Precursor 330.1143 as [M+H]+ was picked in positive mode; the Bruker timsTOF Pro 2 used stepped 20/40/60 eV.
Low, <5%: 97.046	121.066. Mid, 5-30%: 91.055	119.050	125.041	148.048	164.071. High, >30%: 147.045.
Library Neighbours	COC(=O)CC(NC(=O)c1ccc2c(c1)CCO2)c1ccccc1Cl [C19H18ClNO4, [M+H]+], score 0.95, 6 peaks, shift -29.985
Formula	C18H16FNO4
Smiles	O=C(O)CC(NC(=O)c1ccc2c(c1)CCO2)c1ccc(F)cc1
